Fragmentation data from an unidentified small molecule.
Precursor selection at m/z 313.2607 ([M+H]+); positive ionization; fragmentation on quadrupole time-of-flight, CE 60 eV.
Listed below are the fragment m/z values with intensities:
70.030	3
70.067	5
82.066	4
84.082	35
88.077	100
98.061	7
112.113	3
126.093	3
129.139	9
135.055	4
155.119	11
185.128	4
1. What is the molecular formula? C16H32N4O2
2. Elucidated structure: CN(C)CC1CCN(C(=O)NCC(C)(C)N2CCOCC2)C1
